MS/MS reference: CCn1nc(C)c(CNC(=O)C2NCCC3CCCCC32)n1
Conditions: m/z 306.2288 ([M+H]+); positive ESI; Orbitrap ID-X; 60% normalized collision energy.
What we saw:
'44.0493' '4' <C2H6N+>
'56.0493' '6' <C3H6N+>
'67.0540' '23' <C5H7+>
'81.0696' '2' <C6H9+>
'96.0553' '2' <C4H6N3+>
'109.1009' '30' <C8H13+>
'124.0866' '5' <C6H10N3+>
'138.1274' '100' <C9H16N+>
